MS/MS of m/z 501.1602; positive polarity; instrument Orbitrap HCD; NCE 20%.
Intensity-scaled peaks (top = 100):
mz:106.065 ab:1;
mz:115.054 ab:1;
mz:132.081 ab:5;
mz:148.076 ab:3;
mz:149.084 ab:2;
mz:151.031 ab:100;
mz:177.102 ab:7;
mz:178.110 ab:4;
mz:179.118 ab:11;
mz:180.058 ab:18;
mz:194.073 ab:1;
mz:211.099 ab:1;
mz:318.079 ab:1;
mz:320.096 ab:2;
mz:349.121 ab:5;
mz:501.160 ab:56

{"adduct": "[M+H]+", "formula": "C26H29ClN2O4S", "class": "Benzenoids > Benzene and substituted derivatives > Sulfanilides", "smiles": "COc1ccc(S(=O)(=O)N(CCO)c2ccccc2CN(C)CC=Cc2ccc(Cl)cc2)cc1", "name": "kn-93"}
